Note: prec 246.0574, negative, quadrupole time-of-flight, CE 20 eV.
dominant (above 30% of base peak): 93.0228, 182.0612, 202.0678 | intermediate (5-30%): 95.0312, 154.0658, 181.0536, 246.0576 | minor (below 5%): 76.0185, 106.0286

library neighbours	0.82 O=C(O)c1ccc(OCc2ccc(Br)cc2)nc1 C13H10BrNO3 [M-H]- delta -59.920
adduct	[M-H]-
formula	C13H10FNO3
smiles	O=C(O)c1ccc(OCc2ccccc2F)nc1
